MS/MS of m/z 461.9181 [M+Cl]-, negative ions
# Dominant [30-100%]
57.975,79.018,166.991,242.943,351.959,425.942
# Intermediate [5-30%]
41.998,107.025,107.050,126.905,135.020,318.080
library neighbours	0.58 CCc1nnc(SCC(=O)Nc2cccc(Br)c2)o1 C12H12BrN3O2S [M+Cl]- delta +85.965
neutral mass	426.9488
formula	C14H10IN3O3S
fragments	425.942 C14H9IN3O3S-, 166.991 C6H3N2O2S-, 57.975 CNS-
groups	amide; thioether; benzene ring; furan
smiles	c1coc(-c2nnc(SCC(=O)Nc3ccc(I)cc3)o2)c1
instrument	Orbitrap ID-X
collision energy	NCE 15/20/60 merged
